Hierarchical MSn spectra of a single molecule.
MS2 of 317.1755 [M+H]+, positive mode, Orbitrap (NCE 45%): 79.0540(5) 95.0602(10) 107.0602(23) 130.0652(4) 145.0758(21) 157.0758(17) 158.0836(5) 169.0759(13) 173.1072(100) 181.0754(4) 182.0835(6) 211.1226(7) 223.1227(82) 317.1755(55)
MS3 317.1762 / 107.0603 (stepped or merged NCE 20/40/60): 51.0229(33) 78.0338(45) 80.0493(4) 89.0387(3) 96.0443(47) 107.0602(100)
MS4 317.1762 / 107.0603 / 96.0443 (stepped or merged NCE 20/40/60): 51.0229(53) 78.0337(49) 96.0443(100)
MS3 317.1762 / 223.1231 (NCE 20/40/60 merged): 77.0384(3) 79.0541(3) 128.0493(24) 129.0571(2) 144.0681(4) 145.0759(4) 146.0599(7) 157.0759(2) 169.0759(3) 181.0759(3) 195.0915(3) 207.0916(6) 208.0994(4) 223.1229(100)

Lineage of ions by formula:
C20H21N4+, minus C14H14N2 gives C6H7N2+
C20H21N4+, minus C5H6N2 gives C15H15N2+
{"formula": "C20H20N4", "smiles": "c1ccc(N2CC3CCN(c4nccc5ccccc45)C3C2)nc1"}
